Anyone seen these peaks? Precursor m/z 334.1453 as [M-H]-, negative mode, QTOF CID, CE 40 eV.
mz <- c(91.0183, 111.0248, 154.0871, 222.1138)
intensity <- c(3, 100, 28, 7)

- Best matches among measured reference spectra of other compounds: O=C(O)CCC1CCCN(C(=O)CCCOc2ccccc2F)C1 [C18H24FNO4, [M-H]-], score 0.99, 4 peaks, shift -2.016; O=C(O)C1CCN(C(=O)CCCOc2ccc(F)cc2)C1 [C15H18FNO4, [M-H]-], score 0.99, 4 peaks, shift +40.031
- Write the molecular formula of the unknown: C18H22FNO4
- how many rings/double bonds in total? 8
- Candidate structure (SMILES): O=C(O)C1CC12CCN(C(=O)CCCOc1cccc(F)c1)CC2
